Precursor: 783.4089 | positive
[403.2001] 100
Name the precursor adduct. [2M+Na]+
Determine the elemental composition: C23H28N2O3
Q: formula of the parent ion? C46H56N4NaO6+
Major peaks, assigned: 403.2001 C23H28N2NaO3+
Which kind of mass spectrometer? Bruker timsTOF Pro 2
CE: 20 eV
CCS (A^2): 276.9
